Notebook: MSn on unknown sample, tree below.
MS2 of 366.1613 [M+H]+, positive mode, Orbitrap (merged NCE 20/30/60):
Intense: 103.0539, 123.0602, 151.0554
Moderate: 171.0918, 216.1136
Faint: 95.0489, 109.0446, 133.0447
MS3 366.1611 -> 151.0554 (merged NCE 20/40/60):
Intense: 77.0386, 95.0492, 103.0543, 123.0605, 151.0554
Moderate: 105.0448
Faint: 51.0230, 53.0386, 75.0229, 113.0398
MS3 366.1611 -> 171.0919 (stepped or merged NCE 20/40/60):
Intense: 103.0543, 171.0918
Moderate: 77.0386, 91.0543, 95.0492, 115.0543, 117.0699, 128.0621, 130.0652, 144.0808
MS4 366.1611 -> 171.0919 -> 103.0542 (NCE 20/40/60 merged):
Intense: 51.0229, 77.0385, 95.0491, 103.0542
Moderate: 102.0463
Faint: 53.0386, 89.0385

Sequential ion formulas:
C21H21FN3O2+ -(C12H13N3O)-> C9H8FO+
C21H21FN3O2+ -(C10H10FNO2)-> C11H11N2+ -(C3H4N2)-> C8H7+
MolecularFormula: C21H20FN3O2
Tentative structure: C1COc2ccc(F)cc2C1NC(=O)Cn1cc(-c2ccccc2)c(C)n1
